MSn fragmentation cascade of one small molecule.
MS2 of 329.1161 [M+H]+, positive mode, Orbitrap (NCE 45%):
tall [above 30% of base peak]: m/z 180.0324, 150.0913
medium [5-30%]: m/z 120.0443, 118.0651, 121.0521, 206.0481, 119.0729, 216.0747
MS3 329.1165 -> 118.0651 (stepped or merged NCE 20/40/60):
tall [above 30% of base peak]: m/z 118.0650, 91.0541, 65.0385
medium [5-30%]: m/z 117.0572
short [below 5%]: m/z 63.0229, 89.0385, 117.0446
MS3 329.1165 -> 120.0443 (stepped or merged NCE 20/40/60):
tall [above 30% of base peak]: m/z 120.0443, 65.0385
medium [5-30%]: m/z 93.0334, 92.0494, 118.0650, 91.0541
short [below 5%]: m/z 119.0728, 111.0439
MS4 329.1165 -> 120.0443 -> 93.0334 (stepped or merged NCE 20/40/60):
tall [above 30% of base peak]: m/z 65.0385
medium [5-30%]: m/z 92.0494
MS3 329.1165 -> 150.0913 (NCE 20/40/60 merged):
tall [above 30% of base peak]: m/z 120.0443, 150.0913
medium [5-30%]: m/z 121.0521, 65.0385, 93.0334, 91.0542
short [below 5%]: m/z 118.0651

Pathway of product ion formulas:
C17H18ClN4O+ -(C9H10ClN3O)-> C8H8N+
C17H18ClN4O+ -(C10H12ClN3)-> C7H6NO+ -(CHN)-> C6H5O+
C17H18ClN4O+ -(C8H6ClN3)-> C9H12NO+
Q: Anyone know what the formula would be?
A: C17H17ClN4O
Q: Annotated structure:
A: COc1ccccc1N1CCN(c2ncc(C#N)cc2Cl)CC1
